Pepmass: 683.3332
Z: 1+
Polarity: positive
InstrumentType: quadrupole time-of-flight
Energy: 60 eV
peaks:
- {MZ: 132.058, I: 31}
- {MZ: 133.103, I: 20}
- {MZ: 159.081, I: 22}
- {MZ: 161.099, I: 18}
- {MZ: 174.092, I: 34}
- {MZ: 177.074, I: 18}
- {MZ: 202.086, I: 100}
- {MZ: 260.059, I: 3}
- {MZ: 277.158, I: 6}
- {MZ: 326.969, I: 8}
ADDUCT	[2M+H]+
FORMULA	C20H23NO4
FRAGMENTS	174.092 C11H12NO+; 159.081 C11H11O+; 132.058 C9H8O+
SMILES	O(CC(O)COc1cccc(CC)c1)c1ccc2c(c1)NC(=O)CC2
